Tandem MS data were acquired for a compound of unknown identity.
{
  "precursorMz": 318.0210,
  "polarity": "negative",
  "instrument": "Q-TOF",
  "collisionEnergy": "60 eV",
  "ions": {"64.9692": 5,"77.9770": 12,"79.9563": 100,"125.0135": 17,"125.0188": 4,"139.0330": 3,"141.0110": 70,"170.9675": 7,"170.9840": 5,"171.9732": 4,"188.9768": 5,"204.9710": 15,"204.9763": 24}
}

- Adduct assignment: [M-H]-
- What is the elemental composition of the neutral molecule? C12H14ClNO5S
- Can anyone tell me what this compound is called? 4-(5-chloro-2-methylbenzenesulfonyl)morpholine-3-carboxylic acid
- In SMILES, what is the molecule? OC(=O)C1COCCN1S(=O)(=O)c1cc(Cl)ccc1C
